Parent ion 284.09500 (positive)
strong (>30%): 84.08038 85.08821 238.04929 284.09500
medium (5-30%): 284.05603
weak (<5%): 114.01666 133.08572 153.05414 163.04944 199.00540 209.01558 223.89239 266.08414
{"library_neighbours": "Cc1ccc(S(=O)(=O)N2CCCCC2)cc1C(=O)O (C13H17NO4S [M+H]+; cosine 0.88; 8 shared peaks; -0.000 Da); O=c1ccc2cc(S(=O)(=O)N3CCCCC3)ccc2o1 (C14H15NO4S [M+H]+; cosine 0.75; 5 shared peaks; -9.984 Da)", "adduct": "[M+H]+", "formula": "C13H17NO4S", "neutral_losses": "H2O (water) to 266.08414; C5H11N (piperidine) to 199.00540", "smiles": "Cc1ccc(C(=O)O)cc1S(=O)(=O)N1CCCCC1", "instrument": "Orbitrap ID-X", "collision_energy": "NCE 20%"}
